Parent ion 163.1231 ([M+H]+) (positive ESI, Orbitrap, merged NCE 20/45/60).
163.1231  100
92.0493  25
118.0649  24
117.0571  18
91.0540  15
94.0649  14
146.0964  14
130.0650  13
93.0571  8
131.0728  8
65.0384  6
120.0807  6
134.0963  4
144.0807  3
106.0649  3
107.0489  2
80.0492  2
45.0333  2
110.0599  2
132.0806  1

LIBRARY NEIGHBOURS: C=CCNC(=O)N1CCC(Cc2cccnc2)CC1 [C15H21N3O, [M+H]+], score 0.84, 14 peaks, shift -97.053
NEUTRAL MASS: 162.1157
FORMULA: C10H14N2
GROUPS: secondary amine; pyridine; piperidine
NAME: 3-(piperidin-2-yl)pyridine
SMILES: c1cncc(C2CCCCN2)c1
REPORTED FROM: Nicotiana glauca, Anabasis aphylla, Nicotiana tabacum and others
